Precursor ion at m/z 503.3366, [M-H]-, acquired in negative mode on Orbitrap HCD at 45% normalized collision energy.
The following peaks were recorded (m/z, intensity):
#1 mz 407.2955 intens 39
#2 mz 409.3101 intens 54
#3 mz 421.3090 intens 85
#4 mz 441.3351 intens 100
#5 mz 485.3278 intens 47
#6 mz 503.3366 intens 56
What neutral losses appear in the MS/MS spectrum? H2O (water) to 485.3278
Empirical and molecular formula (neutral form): C30H48O6
Enter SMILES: CC1(C)CCC2(C(=O)O)CCC3(C)C(=CCC4C5(C)CC(O)C(O)C(C)(CO)C5CCC43C)C2C1O
Which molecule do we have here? arjungenin
